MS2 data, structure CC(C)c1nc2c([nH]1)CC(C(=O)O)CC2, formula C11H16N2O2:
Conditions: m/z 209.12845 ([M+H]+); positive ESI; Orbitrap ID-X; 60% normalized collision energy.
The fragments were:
41.03854:14[C3H5+] 67.05399:70[C5H7+] 69.04456:30 69.06972:15 79.05397:19 94.06494:100[C6H8N+] 95.04897:15 95.06020:12[C5H7N2+] 95.07274:14 121.07589:50[C7H9N2+] 122.08373:32[C7H10N2+] 137.10729:99[C8H13N2+] 147.09166:16[C9H11N2+] 163.12302:30[C10H15N2+] 193.09725:92[C10H13N2O2+] 194.10511:21[C10H14N2O2+]
